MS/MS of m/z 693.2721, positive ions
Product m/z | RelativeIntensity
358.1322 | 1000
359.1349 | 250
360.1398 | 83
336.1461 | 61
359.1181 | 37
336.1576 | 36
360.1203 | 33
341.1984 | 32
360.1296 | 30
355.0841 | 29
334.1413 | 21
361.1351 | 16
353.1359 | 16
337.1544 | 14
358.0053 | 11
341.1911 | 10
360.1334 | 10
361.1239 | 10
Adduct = [2M+Na]+
Formula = C15H21N5O2S
Precursor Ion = C30H42N10NaO4S2+
Instrument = Bruker timsTOF Pro 2
Collision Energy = 20 eV
Ccs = 256.8
